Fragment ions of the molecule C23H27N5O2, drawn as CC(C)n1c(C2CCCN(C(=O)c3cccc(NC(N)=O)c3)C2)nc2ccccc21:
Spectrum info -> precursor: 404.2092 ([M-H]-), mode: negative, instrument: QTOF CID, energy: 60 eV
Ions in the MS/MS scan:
strong (>30%): 171.0932 319.1582
medium (5-30%): 117.0459 130.0531 156.0691 170.0854 320.1554 320.1694
CCS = 196.1
